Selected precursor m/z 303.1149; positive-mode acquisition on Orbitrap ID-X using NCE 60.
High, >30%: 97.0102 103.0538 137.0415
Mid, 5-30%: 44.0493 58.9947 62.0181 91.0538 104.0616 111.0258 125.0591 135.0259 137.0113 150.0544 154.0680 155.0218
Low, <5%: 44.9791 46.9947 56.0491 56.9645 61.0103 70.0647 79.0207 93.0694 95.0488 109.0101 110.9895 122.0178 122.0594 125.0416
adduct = [M+H]+
formula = C16H18N2O2S
groups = methoxy, urea, benzene ring, pyrrolidine, thiophene
smiles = COc1cccc(NC(=O)N2CCC(c3cccs3)C2)c1
